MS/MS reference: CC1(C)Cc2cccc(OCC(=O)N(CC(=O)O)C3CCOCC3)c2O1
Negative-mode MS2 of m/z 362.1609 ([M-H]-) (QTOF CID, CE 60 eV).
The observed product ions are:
mz 108.0217 intens 0.22 <C6H4O2->, mz 122.0371 intens 0.05 <C7H6O2->, mz 135.0821 intens 0.02 <C9H11O->, mz 147.0818 intens 0.04 <C10H11O->, mz 148.0534 intens 0.10 <C9H8O2->, mz 158.0828 intens 0.03 <C7H12NO3->, mz 163.0765 intens 1.00 <C10H11O2->
CCS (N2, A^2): 192.7
